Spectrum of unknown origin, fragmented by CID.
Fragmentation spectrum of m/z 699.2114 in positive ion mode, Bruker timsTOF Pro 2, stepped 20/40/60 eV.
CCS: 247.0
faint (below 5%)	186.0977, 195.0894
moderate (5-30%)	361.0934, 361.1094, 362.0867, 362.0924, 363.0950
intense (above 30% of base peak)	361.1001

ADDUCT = [2M+Na]+
NEUTRAL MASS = 338.1100
PRECURSOR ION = C32H38F2N4NaO6S2+
FORMULA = C16H19FN2O3S
RDBE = 8
GROUPS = amide, methoxy, benzene ring, thiazole, aryl fluoride
SMILES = c1(OC)ccc(F)cc1C(C)NC(=O)CCn1c(C)csc1=O
